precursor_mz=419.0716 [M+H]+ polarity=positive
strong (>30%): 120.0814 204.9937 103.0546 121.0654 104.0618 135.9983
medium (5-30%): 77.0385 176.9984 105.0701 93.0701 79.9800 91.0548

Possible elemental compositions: C18H5F3N10 (-1.8 ppm), C17H20FO7PS (-2.0 ppm), C17H17F3N2O3S2 (+2.5 ppm), C13H24Cl2N4O3S2 (-5.7 ppm), C11H22ClF2O10P (+8.6 ppm); 296 CHNOPSFCl formulas within 10 ppm. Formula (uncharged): C17H17F3N2O3S2. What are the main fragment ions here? 204.9937 C8H4F3OS+, 105.0701 C8H9+, 104.0618 C8H8+, 103.0546 C8H7+, 91.0548 C7H7+, 79.9800 H2NO2S+, 77.0385 C6H5+. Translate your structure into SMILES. CC(c1ccc(S(N)(=O)=O)cc1)N(C)C(=O)c1ccc(SC(F)(F)F)cc1. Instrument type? Bruker timsTOF Pro 2. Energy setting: 60 eV. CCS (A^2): 201.4.
